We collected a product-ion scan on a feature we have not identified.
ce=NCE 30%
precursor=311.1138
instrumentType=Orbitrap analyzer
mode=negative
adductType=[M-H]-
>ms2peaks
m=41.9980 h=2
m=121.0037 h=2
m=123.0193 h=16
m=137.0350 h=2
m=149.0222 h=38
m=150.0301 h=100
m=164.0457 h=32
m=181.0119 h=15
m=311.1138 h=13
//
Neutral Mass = 312.1222
Precursor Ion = C16H15N4O3-
Fragments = 164.0457 C7H6N3O2-; 150.0301 C6H4N3O2-; 149.0222 C6H3N3O2-
Diagnostic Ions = 41.9980 = cyanate
Formula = C16H16N4O3
Rdbe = 11
Groups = amide; benzene ring; pyrimidine
Smiles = CCc1ccc(NC(=O)Cn2cnc3onc(C)c3c2=O)cc1
Name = N-(4-ETHYLPHENYL)-2-{3-METHYL-4-OXO-4H,5H-[1,2]OXAZOLO[5,4-D]PYRIMIDIN-5-YL}ACETAMIDE
